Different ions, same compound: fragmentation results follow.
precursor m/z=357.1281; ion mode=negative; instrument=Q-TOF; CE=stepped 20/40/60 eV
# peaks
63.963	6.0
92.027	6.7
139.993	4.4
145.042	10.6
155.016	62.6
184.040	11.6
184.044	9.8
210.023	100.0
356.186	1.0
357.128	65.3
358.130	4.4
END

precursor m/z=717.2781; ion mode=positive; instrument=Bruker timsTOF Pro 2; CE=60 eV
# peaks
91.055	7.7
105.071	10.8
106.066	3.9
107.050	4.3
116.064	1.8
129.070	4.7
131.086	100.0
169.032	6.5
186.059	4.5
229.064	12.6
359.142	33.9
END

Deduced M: 358.1354 from 357.1281 as [M-H]-; 358.1354 from 717.2781 as [2M+H]+.
- Which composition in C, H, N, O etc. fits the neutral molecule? C19H22N2O3S
- What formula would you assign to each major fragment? from the [2M+H]+ precursor, 359.142 C19H23N2O3S+; 229.064 C9H13N2O3S+; 131.086 C10H11+; 105.071 C8H9+; 91.055 C7H7+
- Proposed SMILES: c1ccccc1C1CC(NC(=O)NCc2ccc(S(C)(=O)=O)cc2)C1
